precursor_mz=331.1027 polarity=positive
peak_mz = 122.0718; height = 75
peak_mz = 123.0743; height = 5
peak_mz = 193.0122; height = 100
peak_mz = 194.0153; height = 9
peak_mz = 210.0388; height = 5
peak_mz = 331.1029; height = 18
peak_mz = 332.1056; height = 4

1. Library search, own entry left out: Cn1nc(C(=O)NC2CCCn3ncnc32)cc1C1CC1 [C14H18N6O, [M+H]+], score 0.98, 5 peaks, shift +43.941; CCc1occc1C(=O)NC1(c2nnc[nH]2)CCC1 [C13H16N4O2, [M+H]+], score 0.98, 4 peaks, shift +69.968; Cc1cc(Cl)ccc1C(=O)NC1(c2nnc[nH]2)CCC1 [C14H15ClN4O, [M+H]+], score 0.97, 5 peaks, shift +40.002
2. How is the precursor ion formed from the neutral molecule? [M+H]+
3. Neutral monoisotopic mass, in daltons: 330.0951
4. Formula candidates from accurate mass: C16H15FN4OS (+1.1 ppm), C7H15F5N4O5 (-2.5 ppm), C9H16F2N4O7 (-9.9 ppm); 76 CHNOPSFCl formulas within 10 ppm
5. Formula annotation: C16H15FN4OS
6. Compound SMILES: Cc1c(C(=O)NC2(c3nnc[nH]3)CCC2)sc2cccc(F)c12
7. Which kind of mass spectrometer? Bruker timsTOF Pro 2
8. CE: 20 eV
9. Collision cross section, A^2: 177.6
